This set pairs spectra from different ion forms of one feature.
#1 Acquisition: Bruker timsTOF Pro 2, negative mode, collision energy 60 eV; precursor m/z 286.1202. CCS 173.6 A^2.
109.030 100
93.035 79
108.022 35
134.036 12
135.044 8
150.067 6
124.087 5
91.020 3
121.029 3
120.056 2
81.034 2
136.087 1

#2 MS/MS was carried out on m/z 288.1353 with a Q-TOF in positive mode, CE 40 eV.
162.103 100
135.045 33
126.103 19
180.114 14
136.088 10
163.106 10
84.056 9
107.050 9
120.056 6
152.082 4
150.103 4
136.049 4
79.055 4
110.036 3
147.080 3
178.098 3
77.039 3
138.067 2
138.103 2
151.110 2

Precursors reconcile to 287.1275 from 286.1202 as [M-H]-, 287.1280 from 288.1353 as [M+H]+.
Elemental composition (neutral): C15H17N3O3
Fragment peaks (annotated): from the [M+H]+ precursor, 180.114 C9H14N3O+; 162.103 C9H12N3+; 136.088 C7H10N3+; 135.045 C8H7O2+; 126.103 C6H12N3+
Report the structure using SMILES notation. CC(C)c1cc(NC(=O)C2COc3ccccc3O2)[nH]n1
